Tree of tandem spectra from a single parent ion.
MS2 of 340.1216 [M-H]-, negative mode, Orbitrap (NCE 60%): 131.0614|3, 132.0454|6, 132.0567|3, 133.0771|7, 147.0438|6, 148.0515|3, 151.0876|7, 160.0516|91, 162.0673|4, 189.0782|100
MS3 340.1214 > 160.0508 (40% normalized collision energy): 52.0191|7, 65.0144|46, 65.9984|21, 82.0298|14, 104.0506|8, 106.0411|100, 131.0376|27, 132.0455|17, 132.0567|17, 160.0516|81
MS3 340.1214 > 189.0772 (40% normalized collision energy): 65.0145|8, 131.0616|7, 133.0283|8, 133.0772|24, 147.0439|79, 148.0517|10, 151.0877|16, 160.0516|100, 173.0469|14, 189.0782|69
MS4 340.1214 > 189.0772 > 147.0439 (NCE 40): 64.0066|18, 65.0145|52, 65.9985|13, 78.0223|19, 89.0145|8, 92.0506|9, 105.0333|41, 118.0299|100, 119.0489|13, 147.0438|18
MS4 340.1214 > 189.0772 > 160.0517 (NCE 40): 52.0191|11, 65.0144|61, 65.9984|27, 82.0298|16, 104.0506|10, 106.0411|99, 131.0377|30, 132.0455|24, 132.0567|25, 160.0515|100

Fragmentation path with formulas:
C17H15FN5O2- -(C9H9FN2O)-> C8H6N3O-
C17H15FN5O2- -(C8H6FNO)-> C9H9N4O- -(C2H4N)-> C7H5N3O-
C17H15FN5O2- -(C8H6FNO)-> C9H9N4O- -(CH3N)-> C8H6N3O-
Q: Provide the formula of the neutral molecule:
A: C17H16FN5O2
Q: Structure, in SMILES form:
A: O=C(NCc1ccc(F)cc1)N1CCc2nc3cc[nH]n3c(=O)c2C1
Q: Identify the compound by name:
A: N-(4-fluorobenzyl)-9-oxo-1,5,6,9-tetrahydropyrazolo[1,5-a]pyrido[4,3-d]pyrimidine-7(8H)-carboxamide
